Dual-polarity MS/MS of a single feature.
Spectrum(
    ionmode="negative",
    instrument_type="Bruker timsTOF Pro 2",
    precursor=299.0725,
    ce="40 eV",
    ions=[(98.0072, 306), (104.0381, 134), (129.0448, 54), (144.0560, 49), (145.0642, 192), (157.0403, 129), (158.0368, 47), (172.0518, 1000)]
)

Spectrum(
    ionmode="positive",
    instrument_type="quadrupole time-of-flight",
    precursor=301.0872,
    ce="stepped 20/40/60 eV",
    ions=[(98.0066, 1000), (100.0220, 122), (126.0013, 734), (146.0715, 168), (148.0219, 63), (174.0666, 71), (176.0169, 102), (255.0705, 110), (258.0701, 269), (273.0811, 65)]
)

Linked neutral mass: 300.0798 from 299.0725 as [M-H]-; 300.0799 from 301.0872 as [M+H]+
1. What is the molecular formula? C13H12N6OS
2. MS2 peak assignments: from the [M+H]+ precursor, 126.0013 C5H4NOS+; 100.0220 C4H6NS+; 98.0066 C4H4NS+
3. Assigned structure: n1nc(C)n(-c2cccc(NC(=O)c3cnc(C)s3)c2)n1
